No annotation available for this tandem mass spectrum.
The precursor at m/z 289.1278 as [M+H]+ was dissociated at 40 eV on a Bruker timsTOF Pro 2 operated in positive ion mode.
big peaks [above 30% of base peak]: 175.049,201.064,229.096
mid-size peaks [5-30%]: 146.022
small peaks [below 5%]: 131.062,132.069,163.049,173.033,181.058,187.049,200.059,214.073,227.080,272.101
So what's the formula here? C12H15F3N4O
Structural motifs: aniline nitrogen, urea, pyridine, piperidine, trifluoromethyl
Structure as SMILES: NC(=O)N1CCCC(Nc2ccc(C(F)(F)F)cn2)C1
